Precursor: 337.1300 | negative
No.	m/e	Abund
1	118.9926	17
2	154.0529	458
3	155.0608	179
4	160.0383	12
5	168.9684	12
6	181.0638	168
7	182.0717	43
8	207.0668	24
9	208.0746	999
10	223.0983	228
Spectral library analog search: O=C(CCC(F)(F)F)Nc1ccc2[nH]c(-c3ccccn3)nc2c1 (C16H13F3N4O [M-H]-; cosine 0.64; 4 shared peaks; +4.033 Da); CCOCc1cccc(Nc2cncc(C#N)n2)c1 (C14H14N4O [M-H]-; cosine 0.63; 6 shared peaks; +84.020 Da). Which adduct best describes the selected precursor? [M-H]-. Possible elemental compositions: C18H26O2S2 (-0.4 ppm), C13H19ClN8O (+0.7 ppm), C18H18N4O3 (-1.8 ppm), C17H26Cl2F2 (-2.0 ppm), C12H23ClF4N2O2 (-3.4 ppm); 29 CHNOPSFCl formulas within 5 ppm. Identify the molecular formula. C18H18N4O3. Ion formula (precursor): C18H17N4O3-. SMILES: Cc1nn(-c2ccccc2)c2ncc(NC(=O)C3(O)CCOC3)cc12. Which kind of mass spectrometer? Orbitrap ID-X. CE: NCE 60.
